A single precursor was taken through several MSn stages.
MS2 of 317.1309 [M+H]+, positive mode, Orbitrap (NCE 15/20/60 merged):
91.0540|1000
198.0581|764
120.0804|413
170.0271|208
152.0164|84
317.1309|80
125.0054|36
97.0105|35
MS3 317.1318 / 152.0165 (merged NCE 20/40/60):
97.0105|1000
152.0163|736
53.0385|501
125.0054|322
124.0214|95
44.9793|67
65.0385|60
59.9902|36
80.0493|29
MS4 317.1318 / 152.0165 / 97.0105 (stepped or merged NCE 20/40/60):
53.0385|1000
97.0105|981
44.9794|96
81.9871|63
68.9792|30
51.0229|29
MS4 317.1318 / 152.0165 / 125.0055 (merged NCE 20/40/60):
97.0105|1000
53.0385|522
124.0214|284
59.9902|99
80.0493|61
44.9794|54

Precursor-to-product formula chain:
C17H21N2O2S+, minus C10H15NO gives C7H6NOS+, minus C2HNO gives C5H5S+
C17H21N2O2S+, minus C10H15NO gives C7H6NOS+, minus CHN gives C6H5OS+
formula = C17H20N2O2S
class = Organoheterocyclic compounds / Thienopyridines
smiles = c1(CN2CCc3c(sc(N)c3C(=O)OCC)C2)ccccc1
name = Tinoridine
